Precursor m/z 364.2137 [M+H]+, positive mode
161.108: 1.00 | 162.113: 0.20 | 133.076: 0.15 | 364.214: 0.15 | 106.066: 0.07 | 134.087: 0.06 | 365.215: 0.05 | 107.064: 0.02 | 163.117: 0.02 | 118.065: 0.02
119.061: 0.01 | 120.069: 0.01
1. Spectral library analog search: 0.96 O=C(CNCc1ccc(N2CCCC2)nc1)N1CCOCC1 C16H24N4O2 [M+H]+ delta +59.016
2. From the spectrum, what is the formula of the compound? C21H25N5O
3. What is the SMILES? OCCn1nc(-c2ccccc2)cc1NCc1ccc(N2CCCC2)nc1
4. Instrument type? Bruker timsTOF Pro 2
5. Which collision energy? stepped 20/40/60 eV
6. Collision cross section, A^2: 196.1
